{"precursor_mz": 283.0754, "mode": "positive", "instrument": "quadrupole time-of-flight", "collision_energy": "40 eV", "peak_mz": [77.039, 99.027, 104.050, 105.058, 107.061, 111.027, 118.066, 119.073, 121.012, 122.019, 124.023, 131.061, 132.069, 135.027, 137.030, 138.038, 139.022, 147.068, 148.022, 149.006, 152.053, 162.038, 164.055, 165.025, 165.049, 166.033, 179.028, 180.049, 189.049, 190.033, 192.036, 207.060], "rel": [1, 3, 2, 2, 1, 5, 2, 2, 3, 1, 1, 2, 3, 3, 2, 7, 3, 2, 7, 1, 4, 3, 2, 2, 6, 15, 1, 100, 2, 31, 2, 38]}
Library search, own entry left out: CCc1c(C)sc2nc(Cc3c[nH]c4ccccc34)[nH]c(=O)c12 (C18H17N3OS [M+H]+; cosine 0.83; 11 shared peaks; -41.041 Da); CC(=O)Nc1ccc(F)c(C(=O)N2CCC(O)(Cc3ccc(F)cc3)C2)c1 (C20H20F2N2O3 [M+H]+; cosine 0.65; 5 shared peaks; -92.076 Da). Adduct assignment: [M+H]+. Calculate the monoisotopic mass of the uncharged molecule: 282.0674. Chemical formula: C12H14N2O4S. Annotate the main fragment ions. 207.060 C10H11N2OS+, 190.033 C10H8NOS+, 165.049 C8H9N2S+. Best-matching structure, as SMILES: CCc1c(C)sc2[nH]c(COCC(=O)O)nc(=O)c12.
